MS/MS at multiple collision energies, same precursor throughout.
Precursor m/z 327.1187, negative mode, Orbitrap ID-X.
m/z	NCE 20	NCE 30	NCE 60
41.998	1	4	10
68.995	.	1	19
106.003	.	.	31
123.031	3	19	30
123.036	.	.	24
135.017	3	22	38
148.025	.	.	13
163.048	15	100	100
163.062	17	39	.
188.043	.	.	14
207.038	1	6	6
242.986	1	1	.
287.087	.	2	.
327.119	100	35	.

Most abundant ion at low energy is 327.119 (C13H14F3N6O-); at high energy it is 163.048 (C6H6F3N2-).
- which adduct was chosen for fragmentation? [M-H]-
- Which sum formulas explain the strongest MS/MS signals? 188.043 C7H5F3N3-, 163.062 C7H7N4O-, 163.048 C6H6F3N2-, 148.025 C5H3F3N2-, 135.017 C4H2F3N2-, 123.036 C6H4FN2-, 123.031 C4H3N4O-, 68.995 CF3-
- Molecular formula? C13H15F3N6O
- Deduced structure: C1CC1n1c(C)nnc1NC(=O)c1cn(CC)nc1C(F)(F)F
- Putative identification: N-(4-cyclopropyl-5-methyl-4H-1,2,4-triazol-3-yl)-1-ethyl-3-(trifluoromethyl)-1H-pyrazole-4-carboxamide
